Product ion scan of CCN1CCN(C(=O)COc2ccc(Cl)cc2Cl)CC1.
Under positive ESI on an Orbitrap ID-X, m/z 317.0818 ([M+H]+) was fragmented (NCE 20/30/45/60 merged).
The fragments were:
[317.082/100 = C14H19Cl2N2O2+|115.123/10 = C6H15N2+|113.083/14 = C6H11NO+|84.081/12 = C5H10N+|72.081/14 = C4H10N+|71.073/54 = C4H9N+|58.065/38 = C3H8N+|56.049/31 = C3H6N+]
